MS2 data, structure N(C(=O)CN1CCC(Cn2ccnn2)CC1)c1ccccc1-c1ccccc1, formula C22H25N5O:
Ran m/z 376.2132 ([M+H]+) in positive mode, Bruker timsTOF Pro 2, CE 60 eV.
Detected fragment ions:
strong (>30%): 82.066 [C5H8N+] 110.097 [C7H12N+] 165.071 167.074 [C12H9N+] 180.081 [C13H10N+] 182.097 [C13H12N+]
medium (5-30%): 96.081 [C6H10N+] 181.088 [C13H11N+]
Ion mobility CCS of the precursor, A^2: 195.5
